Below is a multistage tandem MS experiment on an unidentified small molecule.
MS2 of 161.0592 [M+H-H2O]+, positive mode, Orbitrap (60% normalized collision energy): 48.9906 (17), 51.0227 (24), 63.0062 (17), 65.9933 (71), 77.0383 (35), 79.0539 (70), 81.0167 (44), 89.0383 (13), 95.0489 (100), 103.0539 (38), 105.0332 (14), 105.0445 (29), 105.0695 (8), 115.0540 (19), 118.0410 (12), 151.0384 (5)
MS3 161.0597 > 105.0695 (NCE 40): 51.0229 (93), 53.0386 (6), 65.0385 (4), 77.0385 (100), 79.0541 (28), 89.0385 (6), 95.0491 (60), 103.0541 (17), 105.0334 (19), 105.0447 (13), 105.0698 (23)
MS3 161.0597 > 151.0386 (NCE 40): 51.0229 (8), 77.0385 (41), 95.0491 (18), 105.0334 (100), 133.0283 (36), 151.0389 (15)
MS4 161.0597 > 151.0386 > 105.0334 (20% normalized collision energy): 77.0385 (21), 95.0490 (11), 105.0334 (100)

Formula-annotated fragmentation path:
C10H9O2+ -(C2O2)-> C8H9+
FORMULA: C10H10O3
SMILES: CC1COc2c(C(=O)O)cccc21
